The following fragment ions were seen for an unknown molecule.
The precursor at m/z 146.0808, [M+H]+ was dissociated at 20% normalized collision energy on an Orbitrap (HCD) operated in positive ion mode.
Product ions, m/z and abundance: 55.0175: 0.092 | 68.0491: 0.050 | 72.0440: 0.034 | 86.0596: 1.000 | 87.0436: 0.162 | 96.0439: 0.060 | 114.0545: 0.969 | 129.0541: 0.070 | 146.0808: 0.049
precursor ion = C6H12NO3+
fragments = 129.0541 C6H9O3+; 114.0545 C5H8NO2+; 87.0436 C4H7O2+; 86.0596 C4H8NO+; 55.0175 C3H3O+
neutral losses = H3N (ammonia) to 129.0541; CH4O (methanol) to 114.0545
formula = C6H11NO3
rdbe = 2
class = Amino acids, peptides, and analogues
smiles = COC(=O)CCC(=O)CN
name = Methyl aminolevulinate
